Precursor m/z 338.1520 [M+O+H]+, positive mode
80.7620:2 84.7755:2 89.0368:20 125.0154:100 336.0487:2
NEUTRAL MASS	321.1496
FORMULA	C18H24ClNO2
GROUPS	carboxylic acid; tertiary amine; benzene ring; aryl chloride
SMILES	O=C(O)CCCN(Cc1ccccc1Cl)CC1CC2CC2C1
NAME	4-[({bicyclo[3.1.0]hexan-3-yl}methyl)[(2-chlorophenyl)methyl]amino]butanoic acid
INSTRUMENT	Bruker timsTOF Pro 2
COLLISION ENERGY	60 eV
CCS	177.7
